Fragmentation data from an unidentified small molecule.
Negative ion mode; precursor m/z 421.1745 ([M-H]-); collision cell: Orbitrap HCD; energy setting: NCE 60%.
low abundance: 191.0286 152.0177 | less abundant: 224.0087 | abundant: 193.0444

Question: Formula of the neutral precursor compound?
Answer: C20H30N4O2S2
Question: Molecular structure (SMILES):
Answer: Cc1sc2nc(CSC(C)C(=O)NCCN3CCCC(C)C3)[nH]c(=O)c2c1C
